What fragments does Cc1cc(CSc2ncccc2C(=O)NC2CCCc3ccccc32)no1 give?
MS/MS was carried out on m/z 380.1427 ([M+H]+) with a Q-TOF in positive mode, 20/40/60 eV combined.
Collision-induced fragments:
[91.0544, 248] "C7H7+",[110.0061, 21] "C5H4NS+",[115.0545, 21] "C9H7+",[116.0624, 49] "C9H8+",[129.0704, 50] "C10H9+",[131.0862, 1000] "C10H11+",[138.0015, 87] "C6H4NOS+",[153.0126, 30] "C6H5N2OS+",[191.0281, 49] "C9H7N2OS+",[233.0388, 311],[235.0361, 24],[250.0654, 457],[252.0623, 31]
